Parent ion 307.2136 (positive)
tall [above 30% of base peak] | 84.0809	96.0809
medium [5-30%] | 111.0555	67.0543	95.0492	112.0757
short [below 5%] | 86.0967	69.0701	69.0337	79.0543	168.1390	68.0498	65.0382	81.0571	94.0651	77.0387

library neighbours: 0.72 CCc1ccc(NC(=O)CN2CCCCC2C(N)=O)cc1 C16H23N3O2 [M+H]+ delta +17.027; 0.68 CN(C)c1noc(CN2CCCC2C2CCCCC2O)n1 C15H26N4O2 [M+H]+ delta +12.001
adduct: [M+H]+
formula: C16H26N4O2
fragments: 111.0555 C5H7N2O+, 96.0809 C6H10N+, 95.0492 C6H7O+, 84.0809 C5H10N+, 67.0543 C5H7+
smiles: C(=O)(NCC(C)C)C1(NCc2nnc(C3CC3)o2)CCCC1
name: 1-{[(5-cyclopropyl-1,3,4-oxadiazol-2-yl)methyl]amino}-N-(2-methylpropyl)cyclopentane-1-carboxamide
instrument: Bruker timsTOF Pro 2
collision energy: 60 eV
ccs: 178.7
